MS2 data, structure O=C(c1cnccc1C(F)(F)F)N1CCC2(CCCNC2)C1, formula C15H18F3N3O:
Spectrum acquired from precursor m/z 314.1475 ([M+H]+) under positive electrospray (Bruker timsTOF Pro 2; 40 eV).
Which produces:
79.055=6 95.086=8[C7H11+] 96.082=6[C6H10N+]
110.097=8[C7H12N+] 124.113=15[C8H14N+] 146.022=21[C6H3F3N+]
174.017=100[C7H3F3NO+] 314.148=17[C15H19F3N3O+]
